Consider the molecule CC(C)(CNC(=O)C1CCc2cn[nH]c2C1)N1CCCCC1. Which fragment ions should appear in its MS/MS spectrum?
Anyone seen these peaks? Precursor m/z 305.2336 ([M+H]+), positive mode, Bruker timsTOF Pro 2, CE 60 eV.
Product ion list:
121.0767 : 1000 [C7H9N2+]
94.0658 : 359 [C6H8N+]
86.0969 : 110 [C5H12N+]
81.0450 : 104 [C4H5N2+]
77.0387 : 104
80.0498 : 70 [C5H6N+]
104.0499 : 61 [C7H6N+]
149.0711 : 60 [C8H9N2O+]
81.0574 : 43 [C5H7N+]
106.0530 : 43 [C6H6N2+]
72.0809 : 35 [C4H10N+]
119.0614 : 29 [C7H7N2+]
Collision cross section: 173.9
